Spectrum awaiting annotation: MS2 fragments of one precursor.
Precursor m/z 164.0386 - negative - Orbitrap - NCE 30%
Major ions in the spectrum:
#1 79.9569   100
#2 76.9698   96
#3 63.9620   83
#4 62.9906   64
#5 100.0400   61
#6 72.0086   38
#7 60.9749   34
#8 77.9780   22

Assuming [M-H]-, what neutral mass results? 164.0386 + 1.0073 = 165.0459 Da.
5 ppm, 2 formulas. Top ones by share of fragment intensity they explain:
C5H11NO3S -0.5 ppm, 100%
C6H4FN5 +4.9 ppm, 0%
Checked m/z 79.9569 again - fits O3S- under C5H11NO3S, nothing fits under C6H4FN5.
Formula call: C5H11NO3S | -0.5 ppm | RDBE 1
Top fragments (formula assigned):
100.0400 C4H6NO2-, loss of CH4OS
79.9569 O3S-, loss of C5H10N
72.0086 C2H2NO2-, loss of C3H8OS
62.9906 CH3OS-, loss of C4H7NO2
60.9749 CHOS-, loss of C4H9NO2
Rough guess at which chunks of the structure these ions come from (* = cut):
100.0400 *CCC(N)C(=O)O
72.0086 *C(N)C(=O)O
Taken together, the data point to C[S+]([O-])CCC(N)C(=O)O (C5H11NO3S).
Biosynthetic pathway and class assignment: Amino acids and Peptides / Small peptides / Aminoacids
Which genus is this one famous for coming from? Bombyx
